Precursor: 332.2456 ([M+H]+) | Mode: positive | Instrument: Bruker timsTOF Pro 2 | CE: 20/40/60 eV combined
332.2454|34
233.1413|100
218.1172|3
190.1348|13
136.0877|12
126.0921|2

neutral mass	331.2372
formula	C18H29N5O
fragments	233.1413 C12H17N4O+; 190.1348 C11H16N3+; 136.0877 C7H10N3+
smiles	CCc1cc(N2CCC(NC(=O)N3CCCCC3C)CC2)ncn1
name	N-[1-(6-ethylpyrimidin-4-yl)piperidin-4-yl]-2-methylpiperidine-1-carboxamide
